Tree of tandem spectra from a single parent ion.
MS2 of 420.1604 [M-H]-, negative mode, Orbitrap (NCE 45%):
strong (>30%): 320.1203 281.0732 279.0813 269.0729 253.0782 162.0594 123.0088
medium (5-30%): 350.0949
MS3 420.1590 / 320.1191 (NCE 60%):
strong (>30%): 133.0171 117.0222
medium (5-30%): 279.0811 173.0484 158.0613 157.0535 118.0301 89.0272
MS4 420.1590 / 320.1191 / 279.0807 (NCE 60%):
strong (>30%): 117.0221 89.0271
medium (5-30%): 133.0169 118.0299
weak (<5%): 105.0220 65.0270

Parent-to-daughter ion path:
C20H26N3O5S-, minus C4H6NO2 gives C16H20N2O3S-, minus C3H5 gives C13H15N2O3S-
1. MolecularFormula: C20H27N3O5S
2. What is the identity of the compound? N-(3-ETHYL-4-{4-METHOXY-3-[(4-METHYLPIPERIDIN-1-YL)SULFONYL]PHENYL}-1,2-OXAZOL-5-YL)ACETAMIDE
3. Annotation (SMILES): CCc1noc(NC(C)=O)c1-c1ccc(OC)c(S(=O)(=O)N2CCC(C)CC2)c1
